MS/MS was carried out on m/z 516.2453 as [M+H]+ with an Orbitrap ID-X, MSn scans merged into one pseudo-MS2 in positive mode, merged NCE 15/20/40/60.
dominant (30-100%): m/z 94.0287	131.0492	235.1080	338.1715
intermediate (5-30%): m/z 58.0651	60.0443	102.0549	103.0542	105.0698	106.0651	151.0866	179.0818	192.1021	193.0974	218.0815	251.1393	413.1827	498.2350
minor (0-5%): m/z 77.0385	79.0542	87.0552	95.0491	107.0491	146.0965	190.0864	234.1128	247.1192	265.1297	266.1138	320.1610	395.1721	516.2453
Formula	C25H33N5O7
Smiles	CCC(NC(=O)CC(NC(=O)C(CO)NC(=O)C(CC)NC(=O)c1ccc[nH]1)c1ccccc1)C(=O)O
Name	Asterinin D
Reported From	Aster tataricus
